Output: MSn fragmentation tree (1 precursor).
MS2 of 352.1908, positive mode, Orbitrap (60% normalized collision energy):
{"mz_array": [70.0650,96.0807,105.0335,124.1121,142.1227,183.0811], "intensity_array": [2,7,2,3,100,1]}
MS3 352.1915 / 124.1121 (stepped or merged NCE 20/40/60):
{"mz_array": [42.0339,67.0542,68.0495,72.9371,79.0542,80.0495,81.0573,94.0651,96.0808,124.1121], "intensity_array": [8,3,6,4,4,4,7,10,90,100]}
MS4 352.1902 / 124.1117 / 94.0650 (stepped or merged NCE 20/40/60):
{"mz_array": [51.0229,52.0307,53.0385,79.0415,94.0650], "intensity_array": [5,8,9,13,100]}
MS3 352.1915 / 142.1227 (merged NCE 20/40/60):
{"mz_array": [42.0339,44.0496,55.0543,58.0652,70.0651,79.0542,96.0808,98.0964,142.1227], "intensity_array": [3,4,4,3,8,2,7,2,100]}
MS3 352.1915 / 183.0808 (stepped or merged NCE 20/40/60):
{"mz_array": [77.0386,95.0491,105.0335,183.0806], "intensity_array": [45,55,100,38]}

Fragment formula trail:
C22H26NO3+, minus C14H12O3 gives C8H14N+, minus C2H6 gives C6H8N+
C22H26NO3+, minus C14H10O2 gives C8H16NO+
C22H26NO3+, minus C9H15NO2 gives C13H11O+
{"adduct": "[M]+", "formula": "C22H26NO3+", "smiles": "C[N+]12CCC(CC1)C(OC(=O)C(O)(c1ccccc1)c1ccccc1)C2"}
